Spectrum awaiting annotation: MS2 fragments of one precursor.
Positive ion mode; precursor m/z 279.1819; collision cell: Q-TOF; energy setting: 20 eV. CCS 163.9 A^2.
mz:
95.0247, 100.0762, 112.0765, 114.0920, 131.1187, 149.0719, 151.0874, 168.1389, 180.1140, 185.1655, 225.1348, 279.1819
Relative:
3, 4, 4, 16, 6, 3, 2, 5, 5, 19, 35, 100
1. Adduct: [M+H]+
2. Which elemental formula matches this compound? C14H22N4O2
3. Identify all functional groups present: amide; tertiary amine; morpholine; pyrazole
4. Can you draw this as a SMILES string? CN1CCOC(CN(CC2CC2)C(=O)c2cn[nH]c2)C1
